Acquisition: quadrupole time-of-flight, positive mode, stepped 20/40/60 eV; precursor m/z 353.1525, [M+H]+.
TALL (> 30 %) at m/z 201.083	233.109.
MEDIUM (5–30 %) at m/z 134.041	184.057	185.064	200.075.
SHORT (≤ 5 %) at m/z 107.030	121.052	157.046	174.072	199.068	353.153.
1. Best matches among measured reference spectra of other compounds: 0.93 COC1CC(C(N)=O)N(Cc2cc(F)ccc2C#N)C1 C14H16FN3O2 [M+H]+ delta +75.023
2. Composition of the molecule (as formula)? C18H17FN6O
3. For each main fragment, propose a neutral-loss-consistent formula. 233.109 C13H14FN2O+, 201.083 C12H10FN2+, 200.075 C12H9FN2+, 184.057 C12H7FN+, 134.041 C8H5FN+
4. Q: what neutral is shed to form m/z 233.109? C5H4N4
5. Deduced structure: COC1CC(c2nnc3cnccn23)N(Cc2cc(F)ccc2C#N)C1
6. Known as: 4-fluoro-2-{[(2S,4R)-4-methoxy-2-{[1,2,4]triazolo[4,3-a]pyrazin-3-yl}pyrrolidin-1-yl]methyl}benzonitrile
